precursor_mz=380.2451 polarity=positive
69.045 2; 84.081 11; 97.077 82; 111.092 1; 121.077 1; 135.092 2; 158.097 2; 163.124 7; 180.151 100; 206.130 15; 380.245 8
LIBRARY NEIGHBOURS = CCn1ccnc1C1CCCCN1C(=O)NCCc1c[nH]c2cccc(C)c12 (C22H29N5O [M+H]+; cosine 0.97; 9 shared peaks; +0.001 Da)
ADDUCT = [M+H]+
CANDIDATE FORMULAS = C19H38FNOS2 (-0.2 ppm), C19H30FN5O2 (-1.4 ppm), C22H29N5O (+1.6 ppm), C19H33N5OS (-7.3 ppm), C22H34FNOS (+8.7 ppm); 24 CHNOPSFCl formulas within 10 ppm
FORMULA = C22H29N5O
PRECURSOR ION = C22H30N5O+
RDBE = 11
SMILES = CCn1ccnc1C1CCCCN1C(=O)NCCc1c[nH]c2cc(C)ccc12
INSTRUMENT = Bruker timsTOF Pro 2
COLLISION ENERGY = 20/40/60 eV combined
CCS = 184.6
